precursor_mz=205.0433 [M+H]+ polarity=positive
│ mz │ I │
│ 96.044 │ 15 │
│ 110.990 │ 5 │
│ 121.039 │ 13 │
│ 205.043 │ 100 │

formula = C10H8N2OS
precursor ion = C10H9N2OS+
class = Thiophene carboxylic acids and derivatives
smiles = c1cncc(NC(=O)c2cccs2)c1
instrument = Orbitrap ID-X
collision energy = 20% (normalized)
